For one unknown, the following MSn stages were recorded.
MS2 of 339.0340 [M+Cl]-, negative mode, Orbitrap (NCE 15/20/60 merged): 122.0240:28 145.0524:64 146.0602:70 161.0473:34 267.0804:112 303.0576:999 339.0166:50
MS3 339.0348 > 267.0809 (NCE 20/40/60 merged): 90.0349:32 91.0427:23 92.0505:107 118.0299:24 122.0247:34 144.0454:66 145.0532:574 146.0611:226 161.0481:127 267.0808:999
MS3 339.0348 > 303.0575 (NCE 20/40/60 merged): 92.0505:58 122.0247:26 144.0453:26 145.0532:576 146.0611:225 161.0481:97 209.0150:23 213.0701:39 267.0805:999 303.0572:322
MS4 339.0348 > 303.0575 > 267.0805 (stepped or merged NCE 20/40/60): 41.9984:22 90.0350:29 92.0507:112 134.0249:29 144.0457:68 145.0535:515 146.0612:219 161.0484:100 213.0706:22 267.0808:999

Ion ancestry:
C12H17Cl2N2O3S- -(Cl2H2)-> C12H15N2O3S-
C12H17Cl2N2O3S- -(ClH)-> C12H16ClN2O3S- -(ClH)-> C12H15N2O3S-
Formula: C12H17ClN2O3S
Smiles: CC(C)NS(=O)(=O)c1ccc(NC(=O)C(C)Cl)cc1
